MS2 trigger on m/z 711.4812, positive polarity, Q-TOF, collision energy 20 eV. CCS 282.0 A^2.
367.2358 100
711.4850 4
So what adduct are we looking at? [2M+Na]+. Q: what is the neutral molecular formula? C21H32N2O2. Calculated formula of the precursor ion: C42H64N4NaO4+. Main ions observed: 367.2358 C21H32N2NaO2+.
